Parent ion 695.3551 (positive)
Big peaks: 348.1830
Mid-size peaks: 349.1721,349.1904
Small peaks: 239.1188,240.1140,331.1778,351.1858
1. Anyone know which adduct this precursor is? [2M+H]+
2. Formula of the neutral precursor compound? C20H21N5O
3. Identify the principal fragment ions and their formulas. 348.1830 C20H22N5O+, 239.1188 C15H15N2O+
4. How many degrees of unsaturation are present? 13
5. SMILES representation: Cc1ccc(NC2CCN(C(=O)c3nccc4ccccc34)CC2)nn1
6. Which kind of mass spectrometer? Bruker timsTOF Pro 2
7. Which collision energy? 20/40/60 eV combined
